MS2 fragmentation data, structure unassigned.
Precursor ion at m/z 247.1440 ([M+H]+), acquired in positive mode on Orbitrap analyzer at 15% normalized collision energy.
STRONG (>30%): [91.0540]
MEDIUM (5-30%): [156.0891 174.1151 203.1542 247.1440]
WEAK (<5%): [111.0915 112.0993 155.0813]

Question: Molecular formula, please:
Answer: C14H18N2O2
Question: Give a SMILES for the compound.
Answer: O=C(OCc1ccccc1)N1CCNC2(CC2)C1
